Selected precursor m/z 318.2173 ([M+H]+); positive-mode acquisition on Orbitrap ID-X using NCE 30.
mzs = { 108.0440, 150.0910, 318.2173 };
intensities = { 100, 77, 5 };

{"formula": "C18H27N3O2", "smiles": "CCCOc1ccc(CN2CCC(NC(=O)C3CCC3)C2)cn1", "name": "N-{1-[(6-PROPOXYPYRIDIN-3-YL)METHYL]PYRROLIDIN-3-YL}CYCLOBUTANECARBOXAMIDE"}
